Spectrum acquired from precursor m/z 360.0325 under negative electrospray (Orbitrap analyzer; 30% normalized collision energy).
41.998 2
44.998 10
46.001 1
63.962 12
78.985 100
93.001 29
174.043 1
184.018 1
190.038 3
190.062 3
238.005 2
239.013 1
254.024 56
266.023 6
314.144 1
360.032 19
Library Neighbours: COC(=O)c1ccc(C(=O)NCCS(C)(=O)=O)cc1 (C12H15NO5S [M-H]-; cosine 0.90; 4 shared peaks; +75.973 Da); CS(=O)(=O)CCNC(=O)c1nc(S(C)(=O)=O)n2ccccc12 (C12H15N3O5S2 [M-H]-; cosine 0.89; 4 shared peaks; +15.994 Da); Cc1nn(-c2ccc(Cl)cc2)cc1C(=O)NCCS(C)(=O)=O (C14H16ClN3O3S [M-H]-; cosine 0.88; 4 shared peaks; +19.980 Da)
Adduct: [M-H]-
Neutral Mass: 361.0402
Formula: C12H15N3O6S2
Fragments: 254.024 C9H8N3O4S-; 93.001 C2H5O2S-; 78.985 CH3O2S-
Rdbe: 7
Smiles: CS(=O)(=O)CCNS(=O)(=O)c1ccc(N2C(=O)CCC2=O)nc1
